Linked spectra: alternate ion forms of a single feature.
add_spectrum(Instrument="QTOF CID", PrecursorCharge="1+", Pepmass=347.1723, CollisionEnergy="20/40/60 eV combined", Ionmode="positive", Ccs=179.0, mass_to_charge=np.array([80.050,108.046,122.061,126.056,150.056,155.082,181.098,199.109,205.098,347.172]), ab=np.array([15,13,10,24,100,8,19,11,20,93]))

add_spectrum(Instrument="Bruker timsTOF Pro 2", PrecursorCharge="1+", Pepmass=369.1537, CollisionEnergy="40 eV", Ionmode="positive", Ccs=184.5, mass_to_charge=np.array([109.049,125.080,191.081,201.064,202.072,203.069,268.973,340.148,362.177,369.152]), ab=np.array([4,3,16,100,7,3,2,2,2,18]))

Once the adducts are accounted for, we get 346.1650 from 347.1723 as [M+H]+, 346.1645 from 369.1537 as [M+Na]+.
Question: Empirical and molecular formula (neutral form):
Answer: C17H22N4O4
Question: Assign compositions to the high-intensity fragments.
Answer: from the [M+Na]+ precursor, 202.072 C9H11N2NaO2+; 201.064 C9H10N2NaO2+; 191.081 C10H11N2O2+
Question: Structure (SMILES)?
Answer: CNC(=O)C1CC(=O)N(C2CN(C(=O)c3nc(C4CC4)oc3C)C2)C1
Question: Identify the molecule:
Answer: 1-[1-(2-cyclopropyl-5-methyl-1,3-oxazole-4-carbonyl)azetidin-3-yl]-N-methyl-5-oxopyrrolidine-3-carboxamide
